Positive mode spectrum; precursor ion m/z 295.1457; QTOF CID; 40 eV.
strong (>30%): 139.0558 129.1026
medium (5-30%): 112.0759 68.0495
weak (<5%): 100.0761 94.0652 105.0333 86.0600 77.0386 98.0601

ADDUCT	[M+H]+
FRAGMENTS	139.0558 C8H8FO+, 129.1026 C6H13N2O+, 112.0759 C6H10NO+
FORMULA	C15H19FN2O3
RDBE	7
GROUPS	amide; methoxy; secondary amine; benzene ring; morpholine; pyrrolidine; aryl fluoride
SMILES	COc1ccc(CC(=O)N2CCOC3CNCC32)cc1F
